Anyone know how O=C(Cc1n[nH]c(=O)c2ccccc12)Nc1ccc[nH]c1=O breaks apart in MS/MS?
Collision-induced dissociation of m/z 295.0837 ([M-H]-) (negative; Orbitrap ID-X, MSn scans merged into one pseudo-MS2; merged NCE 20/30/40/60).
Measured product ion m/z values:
mass: [41.0031, 41.9984, 65.9985, 82.0298, 101.0397, 102.0350, 108.0329, 109.0407, 135.0200, 159.0563, 185.0354, 295.0830]
h: [2, 9, 14, 5, 9, 5, 5, 100, 25, 7, 81, 4]
ion: ["C2HO-", "CNO-", null, null, null, null, "C5H4N2O-", "C5H5N2O-", "C6H3N2O2-", "C9H7N2O-", "C10H5N2O2-", "C15H11N4O3-"]
